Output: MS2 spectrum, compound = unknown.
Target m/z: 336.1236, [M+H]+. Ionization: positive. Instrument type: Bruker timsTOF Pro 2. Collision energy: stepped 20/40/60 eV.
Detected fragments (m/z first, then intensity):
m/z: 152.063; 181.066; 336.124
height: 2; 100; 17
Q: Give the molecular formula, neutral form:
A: C20H17NO4
Q: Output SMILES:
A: C12CN(C(=O)C3c4ccccc4Oc4ccccc43)CC1COC2=O
